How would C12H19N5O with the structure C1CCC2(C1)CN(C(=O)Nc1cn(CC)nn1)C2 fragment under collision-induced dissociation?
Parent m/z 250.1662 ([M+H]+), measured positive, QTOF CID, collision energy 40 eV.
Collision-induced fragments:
67.0549: 9
77.0390: 2
91.0546: 3
93.0705: 6
95.0862: 19
111.0309: 100
112.1130: 4
139.0623: 59
Ion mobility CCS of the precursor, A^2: 162.1
